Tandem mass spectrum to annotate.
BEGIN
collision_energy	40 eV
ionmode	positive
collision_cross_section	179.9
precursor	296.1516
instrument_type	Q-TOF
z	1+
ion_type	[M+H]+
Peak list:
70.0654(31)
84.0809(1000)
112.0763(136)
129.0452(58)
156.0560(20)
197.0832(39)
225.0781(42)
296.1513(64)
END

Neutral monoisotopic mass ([M+H]+): 296.1516 - 1.0073 = 295.1443 Da
20 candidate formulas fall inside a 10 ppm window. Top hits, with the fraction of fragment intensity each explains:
C14H22N3O2P -2.2 ppm, 98%
C16H17N5O +3.4 ppm, 100%
C8H21N7O3S +5.6 ppm, 96%
C15H21NO5 +8.0 ppm, 94%
Equal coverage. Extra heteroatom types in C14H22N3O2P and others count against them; C16H17N5O stands (+3.4 ppm, RDBE 11).
Explained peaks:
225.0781 C12H9N4O+, loss of pyrrolidine (C4H9N)
197.0832 C11H9N4+, loss of C5H9NO
112.0763 C6H10NO+, loss of C10H8N4
84.0809 C5H10N+, loss of C11H8N4O
70.0654 C4H8N+, loss of C12H10N4O; pyrrolinium (proline/pyrrolidine immonium)
So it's Cc1nnc(-c2cccc(C#N)c2)n1CC(=O)N1CCCC1, which fits C16H17N5O.
